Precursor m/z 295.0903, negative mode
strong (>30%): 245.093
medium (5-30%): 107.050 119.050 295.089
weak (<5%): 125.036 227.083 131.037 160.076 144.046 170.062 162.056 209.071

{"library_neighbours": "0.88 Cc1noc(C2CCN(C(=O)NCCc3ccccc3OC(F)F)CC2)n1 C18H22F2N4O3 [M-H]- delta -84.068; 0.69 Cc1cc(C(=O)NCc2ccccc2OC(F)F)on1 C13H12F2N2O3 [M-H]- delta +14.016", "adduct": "[M-H]-", "candidate_formulas": "C14H14F2N2O3 (+1.1 ppm), C7H14F2N8OS (-1.2 ppm), C11H18ClF5O (+3.2 ppm); 41 CHNOPSFCl formulas within 10 ppm", "formula": "C14H14F2N2O3", "fragments": "245.093 C13H13N2O3-; 227.083 C13H11N2O2-; 125.036 C5H5N2O2-; 119.050 C8H7O-; 107.050 C7H7O-", "smiles": "Cc1cc(C(=O)NCCc2ccccc2OC(F)F)on1", "instrument": "Bruker timsTOF Pro 2", "collision_energy": "stepped 20/40/60 eV", "ccs": "163.5"}
